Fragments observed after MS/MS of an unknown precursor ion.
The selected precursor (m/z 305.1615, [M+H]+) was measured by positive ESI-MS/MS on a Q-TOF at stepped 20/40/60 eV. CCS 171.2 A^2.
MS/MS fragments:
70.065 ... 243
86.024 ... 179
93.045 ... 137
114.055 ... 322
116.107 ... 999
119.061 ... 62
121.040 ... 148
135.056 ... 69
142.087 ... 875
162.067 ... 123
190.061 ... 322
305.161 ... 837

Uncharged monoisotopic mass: 304.1535. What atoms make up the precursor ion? C15H21N4O3+. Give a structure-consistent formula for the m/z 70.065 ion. C4H8N+. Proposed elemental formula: C15H20N4O3. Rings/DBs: 8. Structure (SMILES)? CCOC1CCN(C(=O)Nc2cn(C)nc2-c2ccco2)C1.
